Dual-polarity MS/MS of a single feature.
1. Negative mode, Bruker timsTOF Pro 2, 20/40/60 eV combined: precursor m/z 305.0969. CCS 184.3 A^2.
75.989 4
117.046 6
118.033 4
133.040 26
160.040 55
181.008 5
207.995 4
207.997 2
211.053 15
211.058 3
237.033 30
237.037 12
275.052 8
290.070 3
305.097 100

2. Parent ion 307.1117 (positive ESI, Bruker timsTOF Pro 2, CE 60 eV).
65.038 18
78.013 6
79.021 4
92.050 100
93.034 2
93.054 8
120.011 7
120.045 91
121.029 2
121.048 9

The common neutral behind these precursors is 306.1042 from 305.0969 as [M-H]-; 306.1044 from 307.1117 as [M+H]+.
{"formula": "C15H18N2O3S", "fragments": "from the [M-H]- precursor, 237.033 C10H9N2O3S-; 160.040 C9H6NO2-", "smiles": "C#CCCCC(=O)Nc1ccc(C(=O)N=S(C)(C)=O)cc1"}
